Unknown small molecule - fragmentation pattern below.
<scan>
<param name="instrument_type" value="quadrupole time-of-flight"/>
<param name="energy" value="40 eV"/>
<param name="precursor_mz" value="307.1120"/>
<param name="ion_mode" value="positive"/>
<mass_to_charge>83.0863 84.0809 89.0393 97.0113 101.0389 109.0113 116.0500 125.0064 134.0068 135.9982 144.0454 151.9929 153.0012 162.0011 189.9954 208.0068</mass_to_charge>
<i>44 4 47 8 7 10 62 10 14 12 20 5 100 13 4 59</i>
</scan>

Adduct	[M+H]+
Formula	C15H18N2O3S
Groups	sulfonamide; benzene ring; pyrrolidine
Smiles	C1(C)(C)CCCN1S(=O)(=O)c1ccccc1-c1ccno1
